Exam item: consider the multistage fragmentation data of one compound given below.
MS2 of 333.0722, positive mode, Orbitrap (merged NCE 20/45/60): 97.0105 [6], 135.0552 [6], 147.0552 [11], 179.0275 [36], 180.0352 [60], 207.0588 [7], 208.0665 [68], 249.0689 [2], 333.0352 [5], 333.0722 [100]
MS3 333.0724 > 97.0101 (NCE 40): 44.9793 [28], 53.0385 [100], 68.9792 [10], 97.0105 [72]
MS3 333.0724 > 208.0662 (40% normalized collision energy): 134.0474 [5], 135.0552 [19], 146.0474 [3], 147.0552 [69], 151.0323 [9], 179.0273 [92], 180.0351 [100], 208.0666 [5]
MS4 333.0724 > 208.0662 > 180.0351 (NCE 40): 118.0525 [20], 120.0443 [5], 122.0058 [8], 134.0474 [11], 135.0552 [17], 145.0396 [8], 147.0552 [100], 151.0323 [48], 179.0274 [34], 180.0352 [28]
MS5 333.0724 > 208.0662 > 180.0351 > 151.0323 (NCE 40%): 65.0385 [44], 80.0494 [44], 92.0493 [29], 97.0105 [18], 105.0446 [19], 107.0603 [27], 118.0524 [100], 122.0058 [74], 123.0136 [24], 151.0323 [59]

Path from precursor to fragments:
C16H17N2O2S2+ -(C11H12N2O2S)-> C5H5S+
C16H17N2O2S2+ -(C6H5OS)-> C10H12N2OS+ -(C2H4)-> C8H8N2OS+ -(CHO)-> C7H7N2S+
- What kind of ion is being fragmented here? [M+H]+
- Composition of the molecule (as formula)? C16H16N2O2S2
- Candidate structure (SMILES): CCOc1ccc2c(c1)nc(SCC(=O)c1cccs1)n2C
